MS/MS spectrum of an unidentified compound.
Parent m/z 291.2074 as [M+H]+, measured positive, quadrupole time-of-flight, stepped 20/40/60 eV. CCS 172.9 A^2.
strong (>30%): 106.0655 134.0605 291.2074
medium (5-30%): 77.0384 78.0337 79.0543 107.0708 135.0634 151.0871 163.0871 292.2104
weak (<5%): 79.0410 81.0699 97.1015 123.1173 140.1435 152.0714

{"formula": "C17H26N2O2", "smiles": "CC(C(=O)NCC1CCOC1C(C)(C)C)c1cccnc1"}
